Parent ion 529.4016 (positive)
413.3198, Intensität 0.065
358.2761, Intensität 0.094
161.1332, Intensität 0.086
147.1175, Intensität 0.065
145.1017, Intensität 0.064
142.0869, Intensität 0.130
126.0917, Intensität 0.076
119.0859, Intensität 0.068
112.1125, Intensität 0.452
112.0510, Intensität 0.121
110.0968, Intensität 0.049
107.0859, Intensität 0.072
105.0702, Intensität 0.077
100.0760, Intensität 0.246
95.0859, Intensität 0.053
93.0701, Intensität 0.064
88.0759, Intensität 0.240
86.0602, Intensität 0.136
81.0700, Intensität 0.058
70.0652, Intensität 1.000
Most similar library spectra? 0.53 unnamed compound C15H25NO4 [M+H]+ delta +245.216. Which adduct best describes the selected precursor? [M]+. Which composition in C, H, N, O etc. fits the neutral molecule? C32H53N2O4+. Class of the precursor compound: Lipids and lipid-like molecules > Steroids and steroid derivatives > Steroid esters. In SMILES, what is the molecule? C=CC[N+]1(C2CC3C4CCC5CC(O)C(N6CCOCC6)CC5(C)C4CCC3(C)C2OC(C)=O)CCCC1. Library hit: Rocuronium. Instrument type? Orbitrap ID-X. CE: 60% (normalized).
